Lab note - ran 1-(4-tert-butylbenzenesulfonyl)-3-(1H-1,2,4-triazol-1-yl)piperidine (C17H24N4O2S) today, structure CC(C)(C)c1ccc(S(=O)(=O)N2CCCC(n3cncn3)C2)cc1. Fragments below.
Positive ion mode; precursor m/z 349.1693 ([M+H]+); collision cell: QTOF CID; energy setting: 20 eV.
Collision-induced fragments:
strong (>30%): 280.1370 [C15H22NO2S+] 349.1698 [C17H25N4O2S+]
medium (5-30%): 226.0899 [C11H16NO2S+] 282.1359
weak (<5%): 197.0637 [C10H13O2S+]
Collision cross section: 189.2
